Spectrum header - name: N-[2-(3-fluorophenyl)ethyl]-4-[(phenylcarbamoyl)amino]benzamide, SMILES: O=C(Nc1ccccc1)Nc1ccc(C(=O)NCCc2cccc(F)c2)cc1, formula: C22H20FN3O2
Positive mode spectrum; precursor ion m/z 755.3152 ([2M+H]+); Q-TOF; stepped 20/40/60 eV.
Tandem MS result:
LARGE [above 30% of base peak]: 378.162. MEDIUM [5-30%]: 120.045,146.024,239.082. SMALL [below 5%]: 285.104.
